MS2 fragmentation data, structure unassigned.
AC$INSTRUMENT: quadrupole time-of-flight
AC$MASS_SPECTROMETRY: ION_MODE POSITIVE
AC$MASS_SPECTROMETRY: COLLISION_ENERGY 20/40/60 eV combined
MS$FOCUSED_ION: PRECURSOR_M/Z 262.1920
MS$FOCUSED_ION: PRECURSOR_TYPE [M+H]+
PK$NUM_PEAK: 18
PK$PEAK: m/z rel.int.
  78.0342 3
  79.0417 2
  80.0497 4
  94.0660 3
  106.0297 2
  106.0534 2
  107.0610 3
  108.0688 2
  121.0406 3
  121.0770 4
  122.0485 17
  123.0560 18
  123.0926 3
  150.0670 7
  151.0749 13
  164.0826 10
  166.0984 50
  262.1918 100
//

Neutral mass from [M+H]+: 262.1920 - 1.0073 = 261.1847 Da.
Candidates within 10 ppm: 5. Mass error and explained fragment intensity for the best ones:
C12H24FN3O2 -2.0 ppm, 0%
C15H23N3O +2.3 ppm, 100%
C13H28NO2P -4.0 ppm, 0%
C14H28ClNO -4.7 ppm, 0%
C8H20FN9 +8.2 ppm, 12%
No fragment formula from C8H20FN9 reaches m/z 166.0984, yet C15H23N3O explains it as C8H12N3O+.
The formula C15H23N3O best accounts for the observed fragments, at +2.3 ppm and RDBE 6.
Fragment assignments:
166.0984 C8H12N3O+, loss of C7H12
164.0826 C8H10N3O+, loss of C7H14
151.0749 C7H9N3O+, loss of C8H15
150.0670 C7H8N3O+, loss of C8H16
123.0560 C6H7N2O+, loss of C9H17N
122.0485 C6H6N2O+, loss of C9H18N
80.0497 C5H6N+, loss of C10H18N2O
Verdict: CC1CCC(NC(=O)c2ccnc(N(C)C)c2)CC1 (formula C15H23N3O).
